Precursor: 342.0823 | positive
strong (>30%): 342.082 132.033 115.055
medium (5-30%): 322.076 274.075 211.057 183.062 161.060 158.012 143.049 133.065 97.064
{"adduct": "[M+H]+", "candidate_formulas": "C15H14ClF2N3O2 (+2.2 ppm), C14H17FN3O2PS (-3.8 ppm), C16H7N9O (-6.8 ppm); 89 CHNOPSFCl formulas within 10 ppm", "formula": "C15H14ClF2N3O2", "fragments": "183.062 C10H9F2O+; 143.049 C10H7O+; 133.065 C9H9O+; 132.033 C4H7ClN3+; 115.055 C9H7+", "rdbe": "9", "smiles": "Cn1cc(Cl)c(NC(=O)C2CC2c2ccc(OC(F)F)cc2)n1", "instrument": "Bruker timsTOF Pro 2", "collision_energy": "20/40/60 eV combined", "ccs": "183.3"}
